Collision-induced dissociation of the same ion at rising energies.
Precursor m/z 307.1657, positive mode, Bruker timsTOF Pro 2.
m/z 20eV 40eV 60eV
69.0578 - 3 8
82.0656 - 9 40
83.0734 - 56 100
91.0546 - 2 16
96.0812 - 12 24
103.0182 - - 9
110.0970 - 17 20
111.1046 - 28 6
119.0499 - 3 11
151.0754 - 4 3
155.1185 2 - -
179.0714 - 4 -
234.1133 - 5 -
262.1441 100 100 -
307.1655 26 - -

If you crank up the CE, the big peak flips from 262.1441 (C15H20NO3+) to 83.0734 (C5H9N+).
What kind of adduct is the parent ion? [M+H]+
Exercise: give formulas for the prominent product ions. 262.1441 C15H20NO3+, 119.0499 C8H7O+, 111.1046 C7H13N+, 110.0970 C7H12N+, 96.0812 C6H10N+, 91.0546 C7H7+, 83.0734 C5H9N+, 82.0656 C5H8N+
Best-fit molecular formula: C16H22N2O4
Common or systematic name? methyl 4-[2-(2-carbamoylpiperidin-1-yl)ethoxy]benzoate
Proposed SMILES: COC(=O)c1ccc(OCCN2CCCCC2C(N)=O)cc1
